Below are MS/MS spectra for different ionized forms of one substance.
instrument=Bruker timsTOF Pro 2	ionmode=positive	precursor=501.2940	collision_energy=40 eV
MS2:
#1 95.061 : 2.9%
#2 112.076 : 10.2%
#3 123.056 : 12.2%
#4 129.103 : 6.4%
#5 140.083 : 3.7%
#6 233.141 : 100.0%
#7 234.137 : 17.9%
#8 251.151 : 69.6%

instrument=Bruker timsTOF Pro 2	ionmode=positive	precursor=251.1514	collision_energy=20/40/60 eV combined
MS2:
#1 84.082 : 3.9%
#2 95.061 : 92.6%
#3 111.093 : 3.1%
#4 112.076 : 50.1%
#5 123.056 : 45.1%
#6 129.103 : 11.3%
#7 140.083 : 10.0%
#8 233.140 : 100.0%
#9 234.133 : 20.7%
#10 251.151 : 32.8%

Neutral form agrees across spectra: 250.1434 from 501.2940 as [2M+H]+, 250.1441 from 251.1514 as [M+H]+.
formula: C12H18N4O2
fragments: from the [M+H]+ precursor, 233.140 C12H17N4O+, 129.103 C6H13N2O+, 123.056 C6H7N2O+, 112.076 C6H10NO+, 95.061 C5H7N2+
smiles: Cc1cc(CC(=O)NC2CCC(=O)NC2C)n[nH]1
